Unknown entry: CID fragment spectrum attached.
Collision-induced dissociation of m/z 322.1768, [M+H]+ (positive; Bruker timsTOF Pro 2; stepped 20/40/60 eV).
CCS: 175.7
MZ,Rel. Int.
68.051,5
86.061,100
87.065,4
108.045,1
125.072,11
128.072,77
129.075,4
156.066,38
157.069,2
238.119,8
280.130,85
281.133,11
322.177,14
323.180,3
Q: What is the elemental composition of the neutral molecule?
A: C16H23N3O4
Q: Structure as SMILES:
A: CC(=O)N1CC(O)CC1C(=O)NCc1ccnc(OC(C)C)c1
